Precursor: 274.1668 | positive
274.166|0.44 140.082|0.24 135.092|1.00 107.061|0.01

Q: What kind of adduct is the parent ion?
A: [M+H]+
Q: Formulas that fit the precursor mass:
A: C14H19N5O (+2.1 ppm), C8H21F2N5O3 (-6.3 ppm), C9H19F4N5 (+6.8 ppm); 9 CHNOPSFCl formulas within 10 ppm
Q: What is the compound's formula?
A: C14H19N5O
Q: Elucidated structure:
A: COc1nc(C)cc(NCc2cnn3c2CCCC3)n1
Q: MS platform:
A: Bruker timsTOF Pro 2
Q: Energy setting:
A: 20 eV
Q: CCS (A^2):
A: 169.4
